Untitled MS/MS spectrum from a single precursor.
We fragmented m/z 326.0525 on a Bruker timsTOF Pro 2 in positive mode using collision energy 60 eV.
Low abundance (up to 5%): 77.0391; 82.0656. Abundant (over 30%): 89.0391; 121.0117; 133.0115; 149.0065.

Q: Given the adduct [M+H]+, what is the neutral mass? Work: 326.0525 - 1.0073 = 325.0452 Da.
Elemental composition C14H15NO4S2 (+3.0 ppm, RDBE 8), picked from 84 formulas within 10 ppm.
Fragment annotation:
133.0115 C8H5S+, loss of C6H11NO4S
77.0391 C6H5+, loss of C8H11NO4S2; phenyl
Fragment-to-structure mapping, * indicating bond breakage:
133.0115 *c1csc2ccccc12
Everything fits CC1(C)CN(S(=O)(=O)c2csc3ccccc23)C1C(=O)O, a C14H15NO4S2 molecule.
